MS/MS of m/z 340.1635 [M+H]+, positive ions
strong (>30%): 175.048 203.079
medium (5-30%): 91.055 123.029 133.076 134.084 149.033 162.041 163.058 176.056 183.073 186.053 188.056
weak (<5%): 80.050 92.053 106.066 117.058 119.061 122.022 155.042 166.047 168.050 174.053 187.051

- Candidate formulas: C17H20F3N3O (+1.1 ppm), C11H25N5O5S (-4.2 ppm), C20H19F2N3 (+4.5 ppm), C13H27FN3O2PS (+4.9 ppm), C15H22FN5OS (+9.8 ppm); 45 CHNOPSFCl formulas within 10 ppm
- Molecular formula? C17H20F3N3O
- Compound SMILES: COc1ccccc1CNCc1c(C(F)(F)F)nc2n1CCCC2
- MS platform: Bruker timsTOF Pro 2
- Energy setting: 60 eV
- CCS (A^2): 175.7
